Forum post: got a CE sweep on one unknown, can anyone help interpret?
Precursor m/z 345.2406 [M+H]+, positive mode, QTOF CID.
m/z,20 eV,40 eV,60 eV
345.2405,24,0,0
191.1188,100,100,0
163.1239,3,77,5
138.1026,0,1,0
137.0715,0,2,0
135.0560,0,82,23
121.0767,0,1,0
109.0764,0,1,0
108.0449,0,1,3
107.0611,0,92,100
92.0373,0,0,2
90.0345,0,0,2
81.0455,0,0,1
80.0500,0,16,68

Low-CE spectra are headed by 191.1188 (C11H15N2O+); high-CE spectra are headed by 107.0611 (C6H7N2+).
Fragments: 191.1188 C11H15N2O+; 163.1239 C10H15N2+; 135.0560 C7H7N2O+; 107.0611 C6H7N2+
Formula: C18H28N6O
Smiles: CC(C)Cn1ncc(C(=O)NCc2n[nH]c(C(C)(C)C)n2)c1C1CC1
Name: N-[(5-tert-butyl-1H-1,2,4-triazol-3-yl)methyl]-5-cyclopropyl-1-(2-methylpropyl)-1H-pyrazole-4-carboxamide
